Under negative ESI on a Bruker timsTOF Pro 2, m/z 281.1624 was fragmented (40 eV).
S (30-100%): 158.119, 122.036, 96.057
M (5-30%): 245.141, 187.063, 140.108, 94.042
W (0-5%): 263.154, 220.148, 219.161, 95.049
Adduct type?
[M-H]-
Best-fit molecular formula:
C13H22N4O3
Functional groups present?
carboxylic acid; amide
Connectivity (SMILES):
Cc1n[nH]c(CC(=O)NCC(CC(=O)O)CC(C)C)n1
